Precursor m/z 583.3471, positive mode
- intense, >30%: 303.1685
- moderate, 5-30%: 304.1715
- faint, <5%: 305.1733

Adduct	[2M+Na]+
Formula	C15H24N2O3
Fragments	303.1685 C15H24N2NaO3+
Instrument	Bruker timsTOF Pro 2
Collision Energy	40 eV
Ccs	252.2
